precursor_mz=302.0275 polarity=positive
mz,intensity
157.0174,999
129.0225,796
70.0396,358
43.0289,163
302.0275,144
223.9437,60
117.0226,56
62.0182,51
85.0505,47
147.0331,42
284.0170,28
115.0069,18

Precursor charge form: [M+H]+. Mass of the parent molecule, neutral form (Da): 301.0200. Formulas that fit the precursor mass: C10H9ClFN5OS (+0.6 ppm), C5H12ClF3N3O4P (-1.3 ppm), C9H8ClN5O5 (-3.9 ppm); 28 CHNOPSFCl formulas within 5 ppm. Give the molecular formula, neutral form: C10H9ClFN5OS. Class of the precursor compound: Benzenoids > Benzene and substituted derivatives > Anilides. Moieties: amide, thioether, benzene ring, aryl fluoride, aryl chloride. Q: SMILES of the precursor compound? S(CC(=O)Nc1ccc(F)c(Cl)c1)c1n[nH]c(N)n1. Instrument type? Orbitrap ID-X. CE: merged NCE 20/30/60.
